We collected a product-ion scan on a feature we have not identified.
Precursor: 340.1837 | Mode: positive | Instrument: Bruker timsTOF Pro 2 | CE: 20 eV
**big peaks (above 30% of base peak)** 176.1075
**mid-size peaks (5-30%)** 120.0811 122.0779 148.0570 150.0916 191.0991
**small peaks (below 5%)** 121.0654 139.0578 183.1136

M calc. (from [M+H]+): 340.1837 - 1.0073 = 339.1764 Da
Accurate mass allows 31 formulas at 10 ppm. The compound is C17H23F2N3O2 (+1.7 ppm, 7 rings plus double bonds).
Going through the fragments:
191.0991 C8H13F2N2O+, loss of C9H11NO
176.1075 C11H14NO+, loss of C6H10F2N2O
148.0570 C6H8F2NO+, loss of C11H16N2O
122.0779 C5H10F2N+, loss of C12H14N2O2
120.0811 C8H10N+, loss of C9H14F2N2O2
Proposed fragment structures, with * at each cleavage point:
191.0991 *C(C)NC(=O)N(CC(F)F)C1CC1
176.1075 *C(C)c1ccc(NC(=O)CC)cc1
148.0570 *C(=O)N(CC(F)F)C1CC1
122.0779 *N(CC(F)F)C1CC1
Confirmed: CC(NC(=O)N(CC(F)F)C1CC1)c1ccc(NC(=O)CC)cc1 (C17H23F2N3O2).
